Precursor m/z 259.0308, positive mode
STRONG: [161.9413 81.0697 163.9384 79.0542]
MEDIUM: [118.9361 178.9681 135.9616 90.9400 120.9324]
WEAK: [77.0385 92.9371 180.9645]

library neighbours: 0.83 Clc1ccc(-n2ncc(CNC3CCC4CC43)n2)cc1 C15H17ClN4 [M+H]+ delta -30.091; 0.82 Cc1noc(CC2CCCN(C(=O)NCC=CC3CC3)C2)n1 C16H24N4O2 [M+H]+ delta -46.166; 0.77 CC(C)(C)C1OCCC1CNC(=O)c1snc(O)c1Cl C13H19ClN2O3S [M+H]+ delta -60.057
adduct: [M+H-CH3OH]+
formula: C11H15ClN2O3S
fragments: 178.9681 C4H4ClN2O2S+; 161.9413 C4HClNO2S+; 118.9361 C3ClOS+; 81.0697 C6H9+; 79.0542 C6H7+
rdbe: 5
smiles: Clc1c(O)nsc1C(=O)NCC1(OC)CCCC1
name: 4-chloro-3-hydroxy-N-[(1-methoxycyclopentyl)methyl]-1,2-thiazole-5-carboxamide
instrument: Bruker timsTOF Pro 2
collision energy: 40 eV
ccs: 153.1
